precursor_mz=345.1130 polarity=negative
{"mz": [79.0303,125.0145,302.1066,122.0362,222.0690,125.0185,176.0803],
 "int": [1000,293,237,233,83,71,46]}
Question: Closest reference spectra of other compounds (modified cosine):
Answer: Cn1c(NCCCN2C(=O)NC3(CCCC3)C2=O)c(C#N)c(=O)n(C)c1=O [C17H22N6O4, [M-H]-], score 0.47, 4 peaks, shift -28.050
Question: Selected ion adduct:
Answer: [M-H]-
Question: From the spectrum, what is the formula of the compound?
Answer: C17H19ClN4O2
Question: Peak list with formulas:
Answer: 302.1066 C16H17ClN3O-; 122.0362 C5H4N3O-; 79.0303 C4H3N2-
Question: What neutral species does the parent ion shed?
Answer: CHNO (isocyanic acid) to 302.1066
Question: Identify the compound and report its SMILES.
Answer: CC(C)(CNC(=O)c1nccnc1C(N)=O)Cc1cccc(Cl)c1
Question: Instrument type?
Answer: Bruker timsTOF Pro 2
Question: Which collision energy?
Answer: 40 eV
Question: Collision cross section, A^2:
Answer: 184.0
